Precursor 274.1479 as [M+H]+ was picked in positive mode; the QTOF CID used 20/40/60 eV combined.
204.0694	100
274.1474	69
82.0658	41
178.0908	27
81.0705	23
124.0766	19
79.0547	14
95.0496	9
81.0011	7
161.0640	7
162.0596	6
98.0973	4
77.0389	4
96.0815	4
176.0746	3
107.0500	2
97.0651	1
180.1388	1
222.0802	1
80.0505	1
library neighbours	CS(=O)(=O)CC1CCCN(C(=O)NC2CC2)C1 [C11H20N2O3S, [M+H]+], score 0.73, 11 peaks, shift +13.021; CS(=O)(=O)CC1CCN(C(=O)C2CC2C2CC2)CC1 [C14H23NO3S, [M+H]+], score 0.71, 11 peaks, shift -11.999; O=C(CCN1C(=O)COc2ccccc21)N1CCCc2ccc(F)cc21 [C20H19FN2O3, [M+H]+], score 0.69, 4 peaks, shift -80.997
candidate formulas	C8H18F3N5O2 (-2.3 ppm), C13H23NO3S (+2.8 ppm), C10H22ClF2N3O (-4.8 ppm), C14H16FN5 (+6.0 ppm), C10H21F2NO5 (+6.8 ppm); 9 CHNOPSFCl formulas within 10 ppm
formula	C13H23NO3S
groups	amide; sulfone; piperidine
smiles	CC1(CC(=O)N2CCC(CS(C)(=O)=O)CC2)CC1
name	1-[4-(methanesulfonylmethyl)piperidin-1-yl]-2-(1-methylcyclopropyl)ethan-1-one
